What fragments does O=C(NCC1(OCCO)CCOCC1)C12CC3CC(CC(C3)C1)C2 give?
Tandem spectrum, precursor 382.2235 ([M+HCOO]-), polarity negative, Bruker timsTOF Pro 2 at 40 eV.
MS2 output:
abundant (> 30 %): 336.2183, 274.1811. less abundant (5–30 %): 292.1914, 244.1710, 178.1233. low abundance (≤ 5 %): 256.1791, 256.1716, 246.1888.
Ion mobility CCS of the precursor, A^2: 194.7
